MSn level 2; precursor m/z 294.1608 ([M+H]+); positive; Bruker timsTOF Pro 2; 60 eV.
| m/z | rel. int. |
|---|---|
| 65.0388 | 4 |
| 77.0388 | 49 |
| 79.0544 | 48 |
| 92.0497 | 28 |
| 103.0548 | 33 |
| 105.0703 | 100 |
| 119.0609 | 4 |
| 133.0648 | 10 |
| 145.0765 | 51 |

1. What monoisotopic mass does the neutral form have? 293.1528
2. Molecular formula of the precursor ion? C18H20N3O+
3. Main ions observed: 145.0765 C9H9N2+, 105.0703 C8H9+, 77.0388 C6H5+
4. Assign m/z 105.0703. C8H9+
5. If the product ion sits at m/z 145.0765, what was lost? C9H11NO
6. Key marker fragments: 77.0388 = phenyl
7. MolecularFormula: C18H19N3O
8. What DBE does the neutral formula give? 11
9. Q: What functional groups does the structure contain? amide; benzene ring; imidazole
10. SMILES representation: Cc1ccc(C)c(C(=O)NCCc2nc3ccccc3[nH]2)c1
